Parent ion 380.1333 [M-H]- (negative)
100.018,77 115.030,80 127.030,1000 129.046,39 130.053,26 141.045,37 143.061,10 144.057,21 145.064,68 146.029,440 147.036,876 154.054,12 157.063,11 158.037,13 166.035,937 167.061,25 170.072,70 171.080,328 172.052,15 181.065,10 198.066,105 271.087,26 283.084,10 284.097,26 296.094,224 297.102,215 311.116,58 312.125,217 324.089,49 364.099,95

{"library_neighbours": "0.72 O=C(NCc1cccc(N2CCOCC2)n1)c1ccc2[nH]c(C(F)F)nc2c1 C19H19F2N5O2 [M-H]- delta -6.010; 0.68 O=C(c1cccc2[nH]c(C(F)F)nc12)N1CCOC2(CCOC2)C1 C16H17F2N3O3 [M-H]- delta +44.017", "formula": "C20H17F2N5O", "smiles": "c1(C(=O)Nc2ccc3c(c2)nc(C2CC2)n3C)ccc2[nH]c(C(F)F)nc2c1", "name": "N-(2-cyclopropyl-1-methyl-1H-1,3-benzodiazol-5-yl)-2-(difluoromethyl)-1H-1,3-benzodiazole-5-carboxamide", "instrument": "Bruker timsTOF Pro 2", "collision_energy": "60 eV", "ccs": "203.9"}
